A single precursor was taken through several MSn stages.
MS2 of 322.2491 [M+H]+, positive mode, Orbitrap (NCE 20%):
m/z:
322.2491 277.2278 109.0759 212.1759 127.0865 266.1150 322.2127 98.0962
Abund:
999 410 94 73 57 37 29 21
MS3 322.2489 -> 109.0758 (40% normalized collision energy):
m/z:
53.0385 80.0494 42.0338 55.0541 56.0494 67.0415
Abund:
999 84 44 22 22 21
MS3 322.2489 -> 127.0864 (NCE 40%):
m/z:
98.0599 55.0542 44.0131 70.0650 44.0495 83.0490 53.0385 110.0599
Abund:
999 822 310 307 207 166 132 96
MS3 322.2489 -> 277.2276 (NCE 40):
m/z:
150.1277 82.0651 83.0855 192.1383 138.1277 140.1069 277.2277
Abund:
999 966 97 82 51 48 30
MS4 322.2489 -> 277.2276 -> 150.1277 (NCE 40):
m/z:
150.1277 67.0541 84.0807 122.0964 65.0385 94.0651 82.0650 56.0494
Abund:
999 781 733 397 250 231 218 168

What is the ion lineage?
C18H32N3O2+ -(C12H23NO2)-> C6H9N2+
C18H32N3O2+ -(C12H21NO)-> C6H11N2O+
C18H32N3O2+ -(CH3NO)-> C17H29N2O+ -(C7H13NO)-> C10H16N+
What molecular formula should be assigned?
C18H31N3O2
Proposed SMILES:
NC(=O)C1(N2CCCCC2)CCN(C(=O)C2CCCCC2)CC1
What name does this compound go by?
1'-(cyclohexylcarbonyl)-1,4'-bipiperidine-4'-carboxamide
